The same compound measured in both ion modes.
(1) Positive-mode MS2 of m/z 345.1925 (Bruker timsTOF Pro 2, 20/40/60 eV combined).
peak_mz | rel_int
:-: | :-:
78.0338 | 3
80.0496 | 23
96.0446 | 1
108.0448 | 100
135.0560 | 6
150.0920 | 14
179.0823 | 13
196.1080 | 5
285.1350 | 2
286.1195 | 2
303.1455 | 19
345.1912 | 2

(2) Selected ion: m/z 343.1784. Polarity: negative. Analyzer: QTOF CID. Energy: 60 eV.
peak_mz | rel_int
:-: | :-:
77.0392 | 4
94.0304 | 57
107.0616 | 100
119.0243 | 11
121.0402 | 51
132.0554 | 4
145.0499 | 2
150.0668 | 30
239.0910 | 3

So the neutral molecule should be 344.1852 from 345.1925 as [M+H]+; 344.1857 from 343.1784 as [M-H]-.
- Which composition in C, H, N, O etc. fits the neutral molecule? C18H24N4O3
- For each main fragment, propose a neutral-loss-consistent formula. from the [M+H]+ precursor, 303.1455 C15H19N4O3+; 179.0823 C9H11N2O2+; 150.0920 C9H12NO+; 108.0448 C6H6NO+; 80.0496 C5H6N+
- Please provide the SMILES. CC(C)Oc1ncccc1CNC(=O)c1n[nH]c2c1CC(C)OC2C
